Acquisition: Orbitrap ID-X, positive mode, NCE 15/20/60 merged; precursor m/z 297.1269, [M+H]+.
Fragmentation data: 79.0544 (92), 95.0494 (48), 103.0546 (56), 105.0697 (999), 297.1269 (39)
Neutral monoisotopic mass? 296.1195. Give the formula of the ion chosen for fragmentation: C14H21N2O3S+. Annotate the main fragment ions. 105.0697 C8H9+, 103.0546 C8H7+, 79.0544 C6H7+. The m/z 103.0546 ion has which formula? C8H7+. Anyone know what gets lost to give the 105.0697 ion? C6H12N2O3S. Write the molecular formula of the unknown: C14H20N2O3S. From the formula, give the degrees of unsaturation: 6. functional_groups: amide, sulfonamide, benzene ring. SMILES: Cc1ccccc1CN(C)C(=O)CN1CCCS1(=O)=O.
